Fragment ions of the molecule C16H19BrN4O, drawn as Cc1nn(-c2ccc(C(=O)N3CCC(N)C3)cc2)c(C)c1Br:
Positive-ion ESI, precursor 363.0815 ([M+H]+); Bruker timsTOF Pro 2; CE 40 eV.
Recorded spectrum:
[276.998,100] "C12H10BrN2O+";[249.003,18] "C11H10BrN2+";[207.976,10];[170.084,10] "C11H10N2+";[169.077,5] "C11H9N2+";[129.057,3] "C9H7N+";[142.079,2]
